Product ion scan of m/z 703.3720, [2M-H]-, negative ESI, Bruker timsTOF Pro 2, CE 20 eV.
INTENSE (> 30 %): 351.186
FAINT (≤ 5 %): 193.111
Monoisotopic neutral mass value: 352.1899. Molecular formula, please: C20H24N4O2. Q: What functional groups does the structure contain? amide, benzene ring, piperidine, pyrazole. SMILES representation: Cc1ccc(C=CCC(=O)N2CCCCC2c2[nH]ncc2C(N)=O)cc1.
